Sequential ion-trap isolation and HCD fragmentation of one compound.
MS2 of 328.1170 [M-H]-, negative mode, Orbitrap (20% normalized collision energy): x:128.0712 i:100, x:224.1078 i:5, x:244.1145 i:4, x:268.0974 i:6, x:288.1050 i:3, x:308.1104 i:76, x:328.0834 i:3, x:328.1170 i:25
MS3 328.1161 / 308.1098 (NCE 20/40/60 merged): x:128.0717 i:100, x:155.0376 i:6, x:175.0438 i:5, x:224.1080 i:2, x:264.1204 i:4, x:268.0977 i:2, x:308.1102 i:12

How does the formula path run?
C16H17F3NO3-, minus FH gives C16H16F2NO3-
- Which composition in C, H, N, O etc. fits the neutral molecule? C16H18F3NO3
- Candidate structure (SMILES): O=C(O)C1CCCN(C(=O)CC(c2ccccc2)C(F)(F)F)C1
